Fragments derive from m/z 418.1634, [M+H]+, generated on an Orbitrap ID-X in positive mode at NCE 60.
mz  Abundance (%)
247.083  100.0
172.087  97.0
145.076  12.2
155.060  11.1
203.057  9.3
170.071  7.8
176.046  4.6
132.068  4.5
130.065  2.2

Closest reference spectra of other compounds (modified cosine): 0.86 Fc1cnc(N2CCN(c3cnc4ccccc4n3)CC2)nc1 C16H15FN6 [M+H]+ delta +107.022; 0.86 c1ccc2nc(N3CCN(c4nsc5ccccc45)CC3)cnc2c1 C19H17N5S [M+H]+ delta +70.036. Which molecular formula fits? C21H19N7O3. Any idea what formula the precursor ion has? C21H20N7O3+. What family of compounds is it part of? Organoheterocyclic compounds > Pyridines and derivatives > Bipyridines and oligopyridines. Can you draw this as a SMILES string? Nc1ccc(-c2cccc(C(=O)Nc3cnc4nc(N5CCOCC5)oc4c3)n2)cn1.
